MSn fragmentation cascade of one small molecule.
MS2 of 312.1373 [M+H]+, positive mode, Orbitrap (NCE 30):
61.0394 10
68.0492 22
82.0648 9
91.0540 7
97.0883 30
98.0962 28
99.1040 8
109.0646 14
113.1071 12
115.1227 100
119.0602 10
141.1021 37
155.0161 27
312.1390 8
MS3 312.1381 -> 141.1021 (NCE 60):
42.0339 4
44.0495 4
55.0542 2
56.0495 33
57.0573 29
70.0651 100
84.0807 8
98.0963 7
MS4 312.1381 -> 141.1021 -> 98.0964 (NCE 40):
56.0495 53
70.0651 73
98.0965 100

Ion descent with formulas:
C14H22N3O3S+ -(C7H9NO2S)-> C7H13N2O+ -(CHNO)-> C6H12N+
1. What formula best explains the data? C14H21N3O3S
2. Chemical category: Benzenesulfonamides
3. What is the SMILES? Cc1ccc(S(=O)(=O)NC(=O)NN2CCCCCC2)cc1
4. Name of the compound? tolazamide
